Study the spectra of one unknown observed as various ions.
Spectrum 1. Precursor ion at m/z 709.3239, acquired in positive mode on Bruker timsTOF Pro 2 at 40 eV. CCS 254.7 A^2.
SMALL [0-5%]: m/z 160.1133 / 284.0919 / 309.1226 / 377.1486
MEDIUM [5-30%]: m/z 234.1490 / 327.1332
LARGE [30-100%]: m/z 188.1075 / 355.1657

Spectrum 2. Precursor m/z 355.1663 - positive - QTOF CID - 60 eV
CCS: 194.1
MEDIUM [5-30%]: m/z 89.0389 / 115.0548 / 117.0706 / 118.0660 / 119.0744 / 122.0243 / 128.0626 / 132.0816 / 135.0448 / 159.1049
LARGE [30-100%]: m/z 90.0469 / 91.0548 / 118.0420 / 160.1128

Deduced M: 354.1583 from 709.3239 as [2M+H]+; 354.1590 from 355.1663 as [M+H]+.
FORMULA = C20H22N2O4
FRAGMENTS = from the [M+H]+ precursor, 160.1128 C11H14N+, 118.0660 C8H8N+, 118.0420 C8H6O+, 91.0548 C7H7+, 90.0469 C7H6+
SMILES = c1(COC(=O)c2cccnc2OCC)ccc(C(=O)N2CCCC2)cc1
NAME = [4-(pyrrolidine-1-carbonyl)phenyl]methyl 2-ethoxypyridine-3-carboxylate
